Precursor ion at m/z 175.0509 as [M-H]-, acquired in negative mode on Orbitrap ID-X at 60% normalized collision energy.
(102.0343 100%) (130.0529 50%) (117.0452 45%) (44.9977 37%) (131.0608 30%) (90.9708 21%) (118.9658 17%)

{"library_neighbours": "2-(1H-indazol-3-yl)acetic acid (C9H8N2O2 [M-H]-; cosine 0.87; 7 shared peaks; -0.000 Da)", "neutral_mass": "176.0586", "candidate_formulas": "C9H8N2O2 (-2.3 ppm), C4H9ClN6 (+2.6 ppm)", "formula": "C9H8N2O2", "neutral_losses": "CO2 (carbon dioxide) to 131.0608", "smiles": "Cn1cnc2cccc(C(=O)O)c21"}
